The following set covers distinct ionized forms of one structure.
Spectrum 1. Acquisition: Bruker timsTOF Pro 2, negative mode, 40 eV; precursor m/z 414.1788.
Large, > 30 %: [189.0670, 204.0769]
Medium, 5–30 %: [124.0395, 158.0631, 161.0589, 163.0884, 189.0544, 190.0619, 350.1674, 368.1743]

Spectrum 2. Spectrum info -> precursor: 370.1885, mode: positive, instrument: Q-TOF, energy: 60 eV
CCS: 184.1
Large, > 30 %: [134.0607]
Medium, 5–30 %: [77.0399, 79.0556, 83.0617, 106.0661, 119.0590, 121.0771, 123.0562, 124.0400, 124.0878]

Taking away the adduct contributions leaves 369.1806 from 414.1788 as [M+HCOO]-, 369.1812 from 370.1885 as [M+H]+.
- From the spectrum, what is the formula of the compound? C19H23N5O3
- Peak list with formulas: from the [M+H]+ precursor, 134.0607 C8H8NO+; 124.0878 C6H10N3+; 124.0400 C6H6NO2+; 106.0661 C7H8N+; 83.0617 C4H7N2+
- Suggested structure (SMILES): CN(Cc1cccc(C(N)=O)c1)C(=O)C1CC(=O)N(C)C1c1nccn1C
